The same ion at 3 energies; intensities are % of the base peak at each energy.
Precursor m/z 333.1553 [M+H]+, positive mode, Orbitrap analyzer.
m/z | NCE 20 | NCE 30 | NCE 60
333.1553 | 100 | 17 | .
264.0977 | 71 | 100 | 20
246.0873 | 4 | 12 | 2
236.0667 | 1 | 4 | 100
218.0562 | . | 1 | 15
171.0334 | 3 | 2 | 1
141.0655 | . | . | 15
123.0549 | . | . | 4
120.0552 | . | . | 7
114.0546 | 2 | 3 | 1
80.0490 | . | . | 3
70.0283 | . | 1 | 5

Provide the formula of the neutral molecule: C16H20N4O4
Which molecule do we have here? ethyl 5,7-dimethyl-2-(4-morpholinylcarbonyl)pyrazolo[1,5-a]pyrimidine-6-carboxylate
Write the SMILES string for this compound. c1c(C(=O)N2CCOCC2)nn2c(C)c(C(=O)OCC)c(C)nc12
